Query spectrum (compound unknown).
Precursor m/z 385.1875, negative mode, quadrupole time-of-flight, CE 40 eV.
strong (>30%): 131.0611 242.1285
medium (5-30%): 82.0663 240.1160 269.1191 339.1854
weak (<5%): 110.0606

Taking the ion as [M+HCOO]-, the neutral mass is 385.1875 - 44.9982 = 340.1893 Da.
Of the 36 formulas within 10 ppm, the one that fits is C19H24N4O2 (-1.8 ppm, RDBE 10).
How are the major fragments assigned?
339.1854 C19H23N4O2-, loss of formic acid from the adduct (CH2O2)
242.1285 C14H16N3O-, loss of C6H9NO3
240.1160 C14H14N3O-, loss of C6H11NO3
131.0611 C8H7N2-, loss of C12H18N2O4
110.0606 C6H8NO-, loss of C14H17N3O3
82.0663 C5H8N-, loss of C15H17N3O4
Fragment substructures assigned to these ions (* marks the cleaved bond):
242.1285 *C1CCCN(C(=O)c2ccn3cc(C)nc3c2)C1
240.1160 *C1CCCN(C(=O)c2ccn3cc(C)nc3c2)C1
131.0611 *c1ccn2cc(C)nc2c1
82.0663 *C1CCCN(*)C1
The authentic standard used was N-(cyclopropylmethyl)-1-{2-methylimidazo[1,2-a]pyridine-7-carbonyl}piperidine-3-carboxamide, C19H24N4O2, SMILES Cc1cn2ccc(C(=O)N3CCCC(C(=O)NCC4CC4)C3)cc2n1.
